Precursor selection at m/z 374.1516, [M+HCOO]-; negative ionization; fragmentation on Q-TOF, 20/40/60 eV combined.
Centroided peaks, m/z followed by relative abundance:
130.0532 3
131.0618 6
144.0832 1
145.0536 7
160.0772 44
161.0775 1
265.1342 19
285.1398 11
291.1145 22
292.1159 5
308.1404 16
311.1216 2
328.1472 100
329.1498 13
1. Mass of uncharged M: 329.1540
2. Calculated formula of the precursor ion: C19H21FN3O4-
3. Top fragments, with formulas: 328.1472 C18H19FN3O2-, 308.1404 C18H18N3O2-, 285.1398 C17H18FN2O-, 265.1342 C17H17N2O-, 160.0772 C10H10NO-, 145.0536 C9H7NO-, 131.0618 C8H7N2-
4. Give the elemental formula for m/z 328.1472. C18H19FN3O2-
5. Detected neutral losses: CH2O2 (formic acid from the adduct) to 328.1472
6. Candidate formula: C18H20FN3O2
7. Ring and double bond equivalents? 10
8. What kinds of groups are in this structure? amide, urea, benzene ring, aryl fluoride
9. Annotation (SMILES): CC(C)(C(=O)NCc1cccc(NC(N)=O)c1)c1ccccc1F
10. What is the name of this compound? N-{[3-(carbamoylamino)phenyl]methyl}-2-(2-fluorophenyl)-2-methylpropanamide
